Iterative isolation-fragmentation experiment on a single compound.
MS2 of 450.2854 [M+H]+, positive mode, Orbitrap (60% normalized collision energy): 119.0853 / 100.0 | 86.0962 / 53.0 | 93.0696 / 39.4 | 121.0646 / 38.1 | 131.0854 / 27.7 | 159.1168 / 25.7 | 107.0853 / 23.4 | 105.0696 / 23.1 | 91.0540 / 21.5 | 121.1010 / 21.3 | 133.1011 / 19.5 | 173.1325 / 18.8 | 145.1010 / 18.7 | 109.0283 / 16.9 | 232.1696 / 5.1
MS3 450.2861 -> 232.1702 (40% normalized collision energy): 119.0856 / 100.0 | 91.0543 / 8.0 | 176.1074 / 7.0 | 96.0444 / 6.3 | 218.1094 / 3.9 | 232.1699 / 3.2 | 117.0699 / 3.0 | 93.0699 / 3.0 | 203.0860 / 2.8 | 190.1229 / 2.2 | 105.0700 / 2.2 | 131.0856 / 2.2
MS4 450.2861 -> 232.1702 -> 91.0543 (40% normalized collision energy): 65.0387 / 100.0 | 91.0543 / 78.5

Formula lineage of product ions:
C25H40NO6+ -(C10H18O5)-> C15H22NO+ -(C8H15NO)-> C7H7+
- Molecular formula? C25H39NO6
- Predicted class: Isoindolines
- Natural-product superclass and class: Alkaloids > Pseudoalkaloids
- Resolved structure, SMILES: COC(=O)C=CC(O)C(O)CCC(C)=CC1C=C(C)C(C)C2C(CC(C)C)NC(=O)C12O
- Name: Amiaspochalasin I
- Usual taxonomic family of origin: Trichocomaceae
